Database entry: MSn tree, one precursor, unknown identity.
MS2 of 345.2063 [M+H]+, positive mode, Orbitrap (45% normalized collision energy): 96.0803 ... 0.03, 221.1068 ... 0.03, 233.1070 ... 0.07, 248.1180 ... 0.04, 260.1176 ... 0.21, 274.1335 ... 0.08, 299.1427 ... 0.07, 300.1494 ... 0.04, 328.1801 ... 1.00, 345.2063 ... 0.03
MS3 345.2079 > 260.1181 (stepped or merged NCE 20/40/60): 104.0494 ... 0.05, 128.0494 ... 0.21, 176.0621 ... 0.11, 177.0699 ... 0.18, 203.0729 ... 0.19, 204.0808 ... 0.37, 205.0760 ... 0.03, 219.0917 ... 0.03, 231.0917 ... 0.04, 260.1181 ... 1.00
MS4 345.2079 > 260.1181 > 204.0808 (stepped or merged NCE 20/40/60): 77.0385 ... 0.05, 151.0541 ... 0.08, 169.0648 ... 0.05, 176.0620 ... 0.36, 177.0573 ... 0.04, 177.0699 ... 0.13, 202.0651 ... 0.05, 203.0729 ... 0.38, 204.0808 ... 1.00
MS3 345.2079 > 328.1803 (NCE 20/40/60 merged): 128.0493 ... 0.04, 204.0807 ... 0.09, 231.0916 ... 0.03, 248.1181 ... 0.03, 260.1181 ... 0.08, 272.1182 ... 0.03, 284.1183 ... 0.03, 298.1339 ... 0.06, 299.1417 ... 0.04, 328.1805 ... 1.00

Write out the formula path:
C22H25N4+ -(C5H11N)-> C17H14N3+ -(C2H4N2)-> C15H10N+
C22H25N4+ -(H3N)-> C22H22N3+
1. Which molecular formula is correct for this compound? C22H24N4
2. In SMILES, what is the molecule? NCC1CCN(c2cnc(-c3ccccc3)c(-c3ccccc3)n2)CC1
3. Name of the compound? 1-(5,6-DIPHENYL-2-PYRAZINYL)-4-PIPERIDINEMETHANAMINE
